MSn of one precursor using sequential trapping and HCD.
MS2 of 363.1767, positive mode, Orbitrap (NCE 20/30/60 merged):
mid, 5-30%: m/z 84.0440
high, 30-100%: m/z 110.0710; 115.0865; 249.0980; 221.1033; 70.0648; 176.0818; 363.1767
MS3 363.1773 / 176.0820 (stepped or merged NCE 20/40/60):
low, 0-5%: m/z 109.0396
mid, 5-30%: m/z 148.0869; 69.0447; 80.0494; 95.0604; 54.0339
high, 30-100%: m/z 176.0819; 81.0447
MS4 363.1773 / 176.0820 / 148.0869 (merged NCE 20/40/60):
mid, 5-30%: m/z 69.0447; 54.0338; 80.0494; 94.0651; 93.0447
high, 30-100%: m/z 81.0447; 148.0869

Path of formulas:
C16H23N6O4+, minus C7H13N3O3 gives C9H10N3O+, minus CO gives C8H10N3+
{"adduct": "[M+H]+", "formula": "C16H22N6O4", "smiles": "O=C(NC(Cc1cnc[nH]1)C(=O)N1CCCC1C(N)=O)C1CCC(=O)N1", "name": "protirelin"}
